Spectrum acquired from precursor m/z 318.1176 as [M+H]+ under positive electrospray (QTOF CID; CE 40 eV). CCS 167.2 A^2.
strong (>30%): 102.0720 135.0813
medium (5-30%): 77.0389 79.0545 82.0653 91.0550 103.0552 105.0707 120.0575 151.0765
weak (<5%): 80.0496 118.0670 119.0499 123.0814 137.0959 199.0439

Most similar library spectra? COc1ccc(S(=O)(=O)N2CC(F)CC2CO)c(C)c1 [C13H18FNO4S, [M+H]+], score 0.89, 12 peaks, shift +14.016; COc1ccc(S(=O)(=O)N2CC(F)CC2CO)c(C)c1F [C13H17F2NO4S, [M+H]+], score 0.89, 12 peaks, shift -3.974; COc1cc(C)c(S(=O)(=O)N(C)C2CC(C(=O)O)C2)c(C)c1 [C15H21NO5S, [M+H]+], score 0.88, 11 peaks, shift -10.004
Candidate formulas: C14H20FNO4S (+1.9 ppm), C13H19NO8 (-2.3 ppm), C9H15F4N5O3 (-2.5 ppm), C10H20FNO9 (-5.9 ppm), C8H21Cl2N7O2 (-9.6 ppm); 46 CHNOPSFCl formulas within 10 ppm
Which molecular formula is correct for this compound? C14H20FNO4S
Fragment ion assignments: 105.0707 C5H10FO+, 103.0552 C5H8FO+, 102.0720 C5H9FN+
What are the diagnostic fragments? 77.0389 = phenyl
Structure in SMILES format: c1c(C)c(OC)cc(C)c1S(=O)(=O)N1CC(F)CC1CO
